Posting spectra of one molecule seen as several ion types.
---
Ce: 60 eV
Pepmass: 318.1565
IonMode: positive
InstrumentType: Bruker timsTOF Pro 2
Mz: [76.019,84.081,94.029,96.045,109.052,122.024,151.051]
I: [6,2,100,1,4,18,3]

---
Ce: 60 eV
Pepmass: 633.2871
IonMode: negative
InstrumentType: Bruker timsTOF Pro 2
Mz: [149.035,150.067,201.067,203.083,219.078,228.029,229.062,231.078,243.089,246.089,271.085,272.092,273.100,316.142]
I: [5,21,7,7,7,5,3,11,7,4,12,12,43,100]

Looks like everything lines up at 317.1492 from 318.1565 as [M+H]+, 317.1472 from 633.2871 as [2M-H]- neutral.
Formula	C15H19N5O3
Fragments	from the [M+H]+ precursor, 122.024 C6H4NO2+; 94.029 C5H4NO+; 76.019 C5H2N+
Smiles	CN(C)c1noc(C2CCCN(C(=O)c3cncc(O)c3)C2)n1
